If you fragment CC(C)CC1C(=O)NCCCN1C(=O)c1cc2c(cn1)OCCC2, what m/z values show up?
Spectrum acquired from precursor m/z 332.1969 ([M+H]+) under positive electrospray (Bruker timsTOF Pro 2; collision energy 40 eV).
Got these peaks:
- 88.040:0.05
- 126.129:0.23 = C8H16N+
- 134.061:0.35 = C8H8NO+
- 148.076:0.03 = C9H10NO+
- 152.071:0.04 = C8H10NO2+
- 161.072:0.09 = C9H9N2O+
- 162.056:1.00 = C9H8NO2+
- 163.065:0.10 = C9H9NO2+
- 172.134:0.07
- 180.067:0.05
- 191.082:0.55 = C10H11N2O2+
- 205.098:0.07 = C11H13N2O2+
- 218.129:0.03 = C12H16N3O+
- 219.114:0.95 = C12H15N2O2+
- 286.193:0.03 = C17H24N3O+
- 304.203:0.03 = C17H26N3O2+
Ion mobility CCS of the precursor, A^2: 177.9
